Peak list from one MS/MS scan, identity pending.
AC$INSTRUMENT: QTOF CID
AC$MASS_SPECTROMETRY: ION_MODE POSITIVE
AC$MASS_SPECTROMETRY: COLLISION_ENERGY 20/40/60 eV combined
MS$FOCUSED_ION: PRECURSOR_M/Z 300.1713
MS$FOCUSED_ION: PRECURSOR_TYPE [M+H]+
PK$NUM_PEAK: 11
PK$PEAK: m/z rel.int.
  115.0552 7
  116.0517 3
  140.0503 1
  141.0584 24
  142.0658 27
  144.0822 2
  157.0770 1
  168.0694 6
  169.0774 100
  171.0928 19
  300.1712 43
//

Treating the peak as [M+H]+ leaves a neutral of 300.1713 - 1.0073 = 299.1640 Da.
How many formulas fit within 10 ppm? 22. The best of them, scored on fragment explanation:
C8H23FN7O2P +1.8 ppm, 84%
C17H21N3O2 +2.2 ppm, 98%
C9H25N5O4S +4.3 ppm, 94%
C10H18FN9O +7.3 ppm, 85%
C12H19F2N7 -9.9 ppm, 35%
In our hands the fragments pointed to C17H21N3O2: +2.2 ppm, RDBE 9.
Fragment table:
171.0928 C11H11N2+, loss of C6H11NO2
169.0774 C11H9N2+, loss of C6H13NO2
168.0694 C11H8N2+, loss of C6H14NO2
116.0517 C8H6N+, loss of C9H16N2O2
Likely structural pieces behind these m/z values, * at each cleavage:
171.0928 *Cc1ccc(-c2ccccn2)nc1
169.0774 *Cc1ccc(-c2ccccn2)nc1
168.0694 *Cc1ccc(-c2ccccn2)nc1
Compound: OCC1CN(Cc2ccc(-c3ccccn3)nc2)CCC1O; Formula: C17H21N3O2
